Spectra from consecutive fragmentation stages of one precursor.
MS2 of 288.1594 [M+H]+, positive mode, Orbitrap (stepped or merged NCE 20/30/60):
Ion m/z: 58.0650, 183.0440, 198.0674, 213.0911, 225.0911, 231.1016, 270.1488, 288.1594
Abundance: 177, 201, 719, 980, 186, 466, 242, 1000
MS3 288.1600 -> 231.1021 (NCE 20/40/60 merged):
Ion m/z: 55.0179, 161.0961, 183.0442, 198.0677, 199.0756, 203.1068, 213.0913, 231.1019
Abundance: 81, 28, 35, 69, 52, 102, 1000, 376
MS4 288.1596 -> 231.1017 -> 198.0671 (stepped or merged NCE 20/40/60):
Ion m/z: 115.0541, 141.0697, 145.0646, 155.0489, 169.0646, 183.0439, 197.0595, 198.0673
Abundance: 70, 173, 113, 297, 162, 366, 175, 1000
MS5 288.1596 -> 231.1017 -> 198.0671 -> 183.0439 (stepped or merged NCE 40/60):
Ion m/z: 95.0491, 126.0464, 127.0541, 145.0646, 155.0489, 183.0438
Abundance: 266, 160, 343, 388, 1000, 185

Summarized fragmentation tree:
C17H22NO3+ -(C3H7N)-> C14H15O3+ -(CH5O)-> C13H10O2+ -(CH3)-> C12H7O2+
FORMULA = C17H21NO3
NP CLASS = Alkaloids / Tyrosine alkaloids / Amarylidaceae alkaloids
NAME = galanthamine
SMILES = COc1ccc2c3c1OC1CC(O)C=CC31CCN(C)C2
REPORTED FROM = Narcissus confusus, Lycoris sanguinea, Lycoris radiata and others
